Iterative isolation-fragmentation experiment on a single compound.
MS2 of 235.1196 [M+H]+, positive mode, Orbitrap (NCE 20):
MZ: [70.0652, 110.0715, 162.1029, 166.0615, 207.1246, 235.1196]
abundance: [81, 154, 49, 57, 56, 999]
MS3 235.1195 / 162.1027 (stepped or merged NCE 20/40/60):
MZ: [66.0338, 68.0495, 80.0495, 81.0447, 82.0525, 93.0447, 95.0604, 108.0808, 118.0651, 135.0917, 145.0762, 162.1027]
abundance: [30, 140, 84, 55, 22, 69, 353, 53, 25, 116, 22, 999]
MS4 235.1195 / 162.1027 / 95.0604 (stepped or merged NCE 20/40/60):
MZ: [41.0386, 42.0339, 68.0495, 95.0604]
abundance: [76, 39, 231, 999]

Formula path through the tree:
C11H15N4O2+, minus C2H3NO2 gives C9H12N3+, minus C4H5N gives C5H7N2+
{"formula": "C11H14N4O2", "class": "Organic acids and derivatives > Carboxylic acids and derivatives > Amino acids, peptides, and analogues", "smiles": "O=C1NC(Cc2cnc[nH]2)C(=O)N2CCCC12", "name": "Cyclo(his-pro)"}
